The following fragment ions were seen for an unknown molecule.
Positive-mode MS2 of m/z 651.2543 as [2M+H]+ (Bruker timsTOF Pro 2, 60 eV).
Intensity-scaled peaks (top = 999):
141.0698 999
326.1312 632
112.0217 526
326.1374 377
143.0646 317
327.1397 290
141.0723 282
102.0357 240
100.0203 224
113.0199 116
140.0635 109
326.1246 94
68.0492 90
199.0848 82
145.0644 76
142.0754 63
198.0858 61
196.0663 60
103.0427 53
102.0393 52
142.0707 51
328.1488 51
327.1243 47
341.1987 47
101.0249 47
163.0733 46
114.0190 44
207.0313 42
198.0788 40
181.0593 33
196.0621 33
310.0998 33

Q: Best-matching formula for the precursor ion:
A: C36H39N6O2S2+
Q: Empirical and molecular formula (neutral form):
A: C18H19N3OS
Q: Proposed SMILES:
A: Cc1ncc(CN(C)C(=O)NCc2ccc3ccccc3c2)s1
